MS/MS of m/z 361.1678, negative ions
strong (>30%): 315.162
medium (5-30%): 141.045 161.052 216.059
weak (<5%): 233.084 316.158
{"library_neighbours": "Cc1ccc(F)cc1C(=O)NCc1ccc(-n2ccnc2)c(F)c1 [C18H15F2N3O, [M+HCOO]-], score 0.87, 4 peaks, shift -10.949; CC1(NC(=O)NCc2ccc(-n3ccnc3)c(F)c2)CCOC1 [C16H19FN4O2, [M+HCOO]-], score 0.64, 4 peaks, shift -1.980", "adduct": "[M+HCOO]-", "neutral_mass": "316.1699", "candidate_formulas": "C17H21FN4O (-1.1 ppm), C9H23ClF2N8 (-2.0 ppm), C17H24N4S (-8.1 ppm); 26 CHNOPSFCl formulas within 10 ppm", "formula": "C17H21FN4O", "precursor_ion": "C18H22FN4O3-", "smiles": "CC1(C)CCCN1C(=O)NCc1ccc(-n2ccnc2)c(F)c1", "name": "N-{[3-fluoro-4-(1H-imidazol-1-yl)phenyl]methyl}-2,2-dimethylpyrrolidine-1-carboxamide", "instrument": "Bruker timsTOF Pro 2", "collision_energy": "20/40/60 eV combined", "ccs": "193.1"}
